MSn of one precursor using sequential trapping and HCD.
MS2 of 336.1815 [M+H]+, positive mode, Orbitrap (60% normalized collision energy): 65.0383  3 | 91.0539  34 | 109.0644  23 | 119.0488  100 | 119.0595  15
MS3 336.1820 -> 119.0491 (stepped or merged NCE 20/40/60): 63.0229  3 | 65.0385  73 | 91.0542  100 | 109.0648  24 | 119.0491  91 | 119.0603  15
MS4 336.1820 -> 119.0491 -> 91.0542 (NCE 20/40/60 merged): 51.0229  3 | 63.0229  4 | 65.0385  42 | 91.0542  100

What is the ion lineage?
C19H22N5O+ -(C11H15N5)-> C8H7O+ -(CO)-> C7H7+
Neutral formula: C19H21N5O
Elucidated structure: c1cc(C)ccc1C(=O)N1CCC(Nc2ncnn3cccc23)CC1
Any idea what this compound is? 1-(4-methylbenzoyl)-N-{pyrrolo[2,1-f][1,2,4]triazin-4-yl}piperidin-4-amine
